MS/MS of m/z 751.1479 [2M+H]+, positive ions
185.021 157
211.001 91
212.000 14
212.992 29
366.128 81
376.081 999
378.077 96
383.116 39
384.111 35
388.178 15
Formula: C17H17N3O3S2
Rdbe: 11
Instrument: Bruker timsTOF Pro 2
Collision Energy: 40 eV
Ccs: 267.2
